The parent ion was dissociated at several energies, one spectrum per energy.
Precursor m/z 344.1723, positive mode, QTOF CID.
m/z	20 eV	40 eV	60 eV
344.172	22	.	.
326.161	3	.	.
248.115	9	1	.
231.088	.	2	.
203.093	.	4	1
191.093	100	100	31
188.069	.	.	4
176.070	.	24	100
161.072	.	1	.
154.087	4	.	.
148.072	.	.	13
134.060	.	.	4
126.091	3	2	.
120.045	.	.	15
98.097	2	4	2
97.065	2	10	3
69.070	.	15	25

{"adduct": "[M+H]+", "fragments": "191.093 C9H11N4O+, 120.045 C7H6NO+, 97.065 C6H9O+, 69.070 C5H9+", "formula": "C17H21N5O3", "name": "2-(cyclopentylformamido)-N-[5-(2-methoxyphenyl)-4H-1,2,4-triazol-3-yl]acetamide", "smiles": "n1nc(-c2ccccc2OC)[nH]c1NC(=O)CNC(=O)C1CCCC1"}
